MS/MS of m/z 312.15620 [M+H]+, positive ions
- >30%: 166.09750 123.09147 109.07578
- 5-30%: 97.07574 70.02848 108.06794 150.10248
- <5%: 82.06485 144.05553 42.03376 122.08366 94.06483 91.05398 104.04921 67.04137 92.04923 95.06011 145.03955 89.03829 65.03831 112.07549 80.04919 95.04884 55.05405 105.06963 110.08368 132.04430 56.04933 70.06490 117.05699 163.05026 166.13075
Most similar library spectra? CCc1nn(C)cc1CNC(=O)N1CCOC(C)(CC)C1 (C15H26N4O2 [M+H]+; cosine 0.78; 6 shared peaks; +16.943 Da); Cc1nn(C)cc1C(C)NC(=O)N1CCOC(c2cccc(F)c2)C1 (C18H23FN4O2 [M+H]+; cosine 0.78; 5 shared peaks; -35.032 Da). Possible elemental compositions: C20H19F2N (+1.2 ppm), C15H17N7O (-1.7 ppm), C12H26NO6P (-2.7 ppm), C13H26ClNO5 (-3.3 ppm), C12H26FN3OS2 (-3.9 ppm); 15 CHNOPSFCl formulas within 5 ppm. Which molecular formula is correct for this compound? C15H17N7O. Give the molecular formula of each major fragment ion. 166.09750 C8H12N3O+, 123.09147 C7H11N2+, 109.07578 C6H9N2+, 97.07574 C5H9N2+, 70.02848 C3H4NO+. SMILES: Cc1cc(C)n(CCNC(=O)c2nnn(-c3ccccc3)n2)n1. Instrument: Orbitrap ID-X. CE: NCE 60%.
